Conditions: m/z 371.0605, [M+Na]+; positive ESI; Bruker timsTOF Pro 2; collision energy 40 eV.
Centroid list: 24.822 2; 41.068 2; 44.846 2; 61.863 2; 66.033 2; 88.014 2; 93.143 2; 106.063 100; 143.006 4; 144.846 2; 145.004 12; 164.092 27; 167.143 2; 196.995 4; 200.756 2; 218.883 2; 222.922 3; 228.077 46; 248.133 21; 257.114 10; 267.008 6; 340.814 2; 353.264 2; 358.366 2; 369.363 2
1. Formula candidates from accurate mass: C14H18ClFN2O3S (+0.6 ppm), C15H13F5N2S (-2.0 ppm), C9H22Cl2N6S2 (-3.3 ppm), C14H18ClF5S (-7.2 ppm); 118 CHNOPSFCl formulas within 10 ppm
2. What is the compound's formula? C14H18ClFN2O3S
3. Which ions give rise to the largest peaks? 145.004 C2H6N2NaO2S+; 143.006 C7H5ClF+; 106.063 C5H9NNa+
4. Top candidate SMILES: CNC(=O)C1CCCCN1S(=O)(=O)Cc1ccc(F)c(Cl)c1
5. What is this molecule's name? 1-[(3-chloro-4-fluorophenyl)methanesulfonyl]-N-methylpiperidine-2-carboxamide
